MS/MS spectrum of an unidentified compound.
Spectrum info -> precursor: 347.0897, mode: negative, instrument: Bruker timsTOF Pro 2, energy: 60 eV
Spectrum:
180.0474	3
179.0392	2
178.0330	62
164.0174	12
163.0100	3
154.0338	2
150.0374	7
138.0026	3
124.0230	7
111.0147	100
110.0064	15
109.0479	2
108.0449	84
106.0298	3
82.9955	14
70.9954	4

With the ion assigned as [M-H]-, the free molecule has mass 347.0897 + 1.0073 = 348.0970.
Accurate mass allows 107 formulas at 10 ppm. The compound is C17H20N2O2S2 (+1.0 ppm, 9 rings plus double bonds).
Product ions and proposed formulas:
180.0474 C9H10NOS-, loss of C8H9NOS
178.0330 C9H8NOS-, loss of C8H11NOS
164.0174 C8H6NOS-, loss of C9H13NOS
163.0100 C8H5NOS-, loss of C9H14NOS
150.0374 C8H8NS-, loss of C9H11NO2S
124.0230 C6H6NS-, loss of C11H13NO2S
111.0147 C5H5NS-, loss of C12H14NO2S
110.0064 C5H4NS-, loss of C12H15NO2S
82.9955 C4H3S-, loss of C13H16N2O2S
Suggested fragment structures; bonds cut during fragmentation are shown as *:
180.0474 *c1sc(NC(=O)C2CC2)cc1C
178.0330 *c1sc(NC(=O)C2CC2)cc1C
164.0174 *c1cc(NC(=O)C2CC2)sc1*
163.0100 *c1cc(NC(=O)C2CC2)sc1*
The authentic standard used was 5-cyclopropaneamido-N,3-dimethyl-N-[1-(thiophen-2-yl)ethyl]thiophene-2-carboxamide, C17H20N2O2S2, SMILES Cc1cc(NC(=O)C2CC2)sc1C(=O)N(C)C(C)c1cccs1.
